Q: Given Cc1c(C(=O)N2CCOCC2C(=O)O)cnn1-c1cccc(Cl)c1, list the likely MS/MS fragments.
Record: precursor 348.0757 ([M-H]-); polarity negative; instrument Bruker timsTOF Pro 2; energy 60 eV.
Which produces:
strong (>30%): 191.039 [C10H8ClN2-] 126.012
medium (5-30%): 175.001
weak (<5%): 217.017 [C11H6ClN2O-] 189.022 [C10H6ClN2-] 150.011
Ion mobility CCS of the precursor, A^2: 187.6
